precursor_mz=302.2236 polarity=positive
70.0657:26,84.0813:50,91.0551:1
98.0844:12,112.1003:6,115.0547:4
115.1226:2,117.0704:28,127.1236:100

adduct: [M+H]+
candidate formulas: C15H28FN3O2 (-0.8 ppm), C16H32NO2P (-2.5 ppm), C18H27N3O (+3.0 ppm), C8H25F2N9O (+4.4 ppm), C15H31N3OS (-8.2 ppm); 8 CHNOPSFCl formulas within 10 ppm
formula: C18H27N3O
fragments: 127.1236 C7H15N2+, 117.0704 C9H9+, 115.0547 C9H7+, 112.1003 C6H12N2+, 98.0844 C5H10N2+, 84.0813 C5H10N+, 70.0657 C4H8N+
groups: amide; tertiary amine; benzene ring; piperazine
smiles: CCN1CCN(CCC(=O)NC2CCc3ccccc32)CC1
instrument: Bruker timsTOF Pro 2
collision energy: 40 eV
ccs: 181.5
